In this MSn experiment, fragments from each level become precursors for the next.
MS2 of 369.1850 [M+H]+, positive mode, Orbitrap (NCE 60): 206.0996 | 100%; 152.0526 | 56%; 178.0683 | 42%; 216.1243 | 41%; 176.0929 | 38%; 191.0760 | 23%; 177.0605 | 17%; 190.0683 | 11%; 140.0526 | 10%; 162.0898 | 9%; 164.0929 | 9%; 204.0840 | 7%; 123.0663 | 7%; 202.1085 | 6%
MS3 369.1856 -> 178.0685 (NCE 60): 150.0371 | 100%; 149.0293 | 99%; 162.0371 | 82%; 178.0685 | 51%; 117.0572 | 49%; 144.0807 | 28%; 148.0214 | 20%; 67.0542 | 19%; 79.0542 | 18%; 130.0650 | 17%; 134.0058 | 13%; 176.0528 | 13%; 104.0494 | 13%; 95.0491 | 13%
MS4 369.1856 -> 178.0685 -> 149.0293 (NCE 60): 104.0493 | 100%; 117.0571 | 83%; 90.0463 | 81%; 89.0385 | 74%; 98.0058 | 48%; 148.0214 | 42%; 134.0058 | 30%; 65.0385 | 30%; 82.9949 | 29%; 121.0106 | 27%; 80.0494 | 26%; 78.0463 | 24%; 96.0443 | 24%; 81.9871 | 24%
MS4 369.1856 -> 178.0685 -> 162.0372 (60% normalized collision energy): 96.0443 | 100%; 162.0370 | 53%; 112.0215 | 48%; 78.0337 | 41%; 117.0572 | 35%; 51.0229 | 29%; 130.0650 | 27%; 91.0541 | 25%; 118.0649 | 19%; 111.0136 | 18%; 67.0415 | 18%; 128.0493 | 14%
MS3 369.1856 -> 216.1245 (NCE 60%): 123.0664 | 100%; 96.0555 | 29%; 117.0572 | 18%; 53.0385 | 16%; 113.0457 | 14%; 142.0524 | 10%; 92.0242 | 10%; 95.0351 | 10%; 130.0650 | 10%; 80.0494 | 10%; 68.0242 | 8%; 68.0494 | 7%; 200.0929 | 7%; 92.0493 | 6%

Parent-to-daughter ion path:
C19H25N6S+ -(C9H13N5)-> C10H12NS+ -(C2H5)-> C8H7NS+
C19H25N6S+ -(C9H13N5)-> C10H12NS+ -(CH4)-> C9H8NS+
C19H25N6S+ -(C8H11NS)-> C11H14N5+
So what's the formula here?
C19H24N6S
Predicted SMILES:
n1cnn2c(N3CCCC(c4nc5c(s4)CCCC5)C3)cc(CC)nc12
